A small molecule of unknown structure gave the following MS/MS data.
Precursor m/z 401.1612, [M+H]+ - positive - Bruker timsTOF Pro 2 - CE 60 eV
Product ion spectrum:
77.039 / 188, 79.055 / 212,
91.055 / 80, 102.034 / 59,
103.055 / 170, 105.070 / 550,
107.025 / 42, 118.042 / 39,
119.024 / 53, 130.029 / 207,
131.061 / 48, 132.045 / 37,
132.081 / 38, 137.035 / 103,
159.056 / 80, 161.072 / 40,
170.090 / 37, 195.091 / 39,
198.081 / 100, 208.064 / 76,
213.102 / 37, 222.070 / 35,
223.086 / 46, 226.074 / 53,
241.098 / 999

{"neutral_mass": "400.1535", "precursor_ion": "C23H21N4O3+", "fragments": "241.098 C14H13N2O2+; 105.070 C8H9+; 79.055 C6H7+", "diagnostic_ions": "77.039 = phenyl", "formula": "C23H20N4O3", "rdbe": "16", "groups": "amide; benzene ring; pyridine", "smiles": "Cc1ccc(Oc2ccc(NC(=O)c3nn(C)c(=O)c4ccccc34)cn2)cc1C"}
